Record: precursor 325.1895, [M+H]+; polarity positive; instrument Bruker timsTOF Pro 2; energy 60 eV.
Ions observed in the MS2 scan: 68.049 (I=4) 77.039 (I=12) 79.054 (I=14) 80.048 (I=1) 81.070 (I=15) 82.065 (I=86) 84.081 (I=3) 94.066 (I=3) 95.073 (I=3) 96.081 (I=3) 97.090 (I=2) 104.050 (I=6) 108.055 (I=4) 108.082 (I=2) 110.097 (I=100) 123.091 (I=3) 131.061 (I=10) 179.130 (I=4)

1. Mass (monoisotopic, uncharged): 324.1811
2. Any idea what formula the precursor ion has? C16H21N8+
3. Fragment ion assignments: 110.097 C7H12N+; 82.065 C5H8N+; 81.070 C6H9+
4. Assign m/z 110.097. C7H12N+
5. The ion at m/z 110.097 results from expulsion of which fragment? C9H9N7
6. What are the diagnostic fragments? 84.081 = tetrahydropyridinium (piperidine type), 77.039 = phenyl
7. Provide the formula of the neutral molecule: C16H20N8
8. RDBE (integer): 11
9. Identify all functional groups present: tertiary amine; benzene ring; piperidine
10. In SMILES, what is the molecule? c1ccc(-n2nnnc2CN2CCCCC2Cn2cncn2)cc1
